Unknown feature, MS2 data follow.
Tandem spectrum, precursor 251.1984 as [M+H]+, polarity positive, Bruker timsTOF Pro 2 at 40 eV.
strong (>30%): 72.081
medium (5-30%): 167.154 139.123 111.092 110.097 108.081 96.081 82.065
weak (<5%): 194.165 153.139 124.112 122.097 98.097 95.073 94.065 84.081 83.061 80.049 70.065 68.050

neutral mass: 250.1906
precursor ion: C12H23N6+
formula: C12H22N6
rdbe: 5
smiles: CC(c1nnnn1C)N1C2CCC1CN(C)CC2
